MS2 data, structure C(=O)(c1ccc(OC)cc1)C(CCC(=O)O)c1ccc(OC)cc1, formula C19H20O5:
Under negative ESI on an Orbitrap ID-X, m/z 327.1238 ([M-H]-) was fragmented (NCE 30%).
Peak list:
59.013:1.00 "C2H3O2-"
240.078:0.64 "C15H12O3-"
255.101:0.37
